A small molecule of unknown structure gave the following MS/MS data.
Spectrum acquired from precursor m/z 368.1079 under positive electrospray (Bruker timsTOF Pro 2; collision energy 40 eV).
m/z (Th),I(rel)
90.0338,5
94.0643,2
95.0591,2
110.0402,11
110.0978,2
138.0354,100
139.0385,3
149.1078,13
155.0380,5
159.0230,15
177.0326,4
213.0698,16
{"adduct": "[M+H]+", "neutral_mass": "367.1002", "precursor_ion": "C16H19FN3O4S+", "formula": "C16H18FN3O4S", "groups": "carboxylic acid; aniline nitrogen; sulfonamide; benzene ring; imidazole; aryl fluoride", "smiles": "Fc1cc(C(=O)O)ccc1NS(=O)(=O)c1cn(CC2CC2)c(CC)n1", "name": "4-[1-(cyclopropylmethyl)-2-ethyl-1H-imidazole-4-sulfonamido]-3-fluorobenzoic acid"}
